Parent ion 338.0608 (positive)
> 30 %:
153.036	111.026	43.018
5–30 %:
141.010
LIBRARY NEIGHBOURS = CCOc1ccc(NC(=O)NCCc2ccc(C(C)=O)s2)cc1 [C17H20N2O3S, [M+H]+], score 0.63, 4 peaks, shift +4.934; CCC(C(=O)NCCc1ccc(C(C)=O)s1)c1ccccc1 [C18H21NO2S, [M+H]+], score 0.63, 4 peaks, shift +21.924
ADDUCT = [M+H]+
CANDIDATE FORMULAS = C16H16ClNO3S (-1.2 ppm), C11H17Cl2N5OS (+1.3 ppm), C10H16F4NO3PS (+3.1 ppm); 48 CHNOPSFCl formulas within 5 ppm
FORMULA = C16H16ClNO3S
SMILES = c1cc(OCC(=O)NCCc2ccc(C(C)=O)s2)ccc1Cl
INSTRUMENT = Orbitrap ID-X
COLLISION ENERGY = 60% (normalized)
